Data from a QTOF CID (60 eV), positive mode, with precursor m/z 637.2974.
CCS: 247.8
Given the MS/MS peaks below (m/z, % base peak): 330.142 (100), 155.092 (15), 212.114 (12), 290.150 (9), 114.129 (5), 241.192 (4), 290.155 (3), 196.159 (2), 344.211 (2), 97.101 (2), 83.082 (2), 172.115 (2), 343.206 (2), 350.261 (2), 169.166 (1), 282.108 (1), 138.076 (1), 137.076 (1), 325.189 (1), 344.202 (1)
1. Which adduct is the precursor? [2M+Na]+
2. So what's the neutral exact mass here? 307.1532
3. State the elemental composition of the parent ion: C30H42N6NaO8+
4. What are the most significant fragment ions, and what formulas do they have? 330.142 C15H21N3NaO4+, 290.150 C15H20N3O3+, 114.129 C7H16N+
5. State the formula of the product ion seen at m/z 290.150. C15H20N3O3+
6. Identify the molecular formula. C15H21N3O4
7. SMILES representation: CNC(=O)C1(COC)CCCN1C(=O)c1ccc(OC)nc1
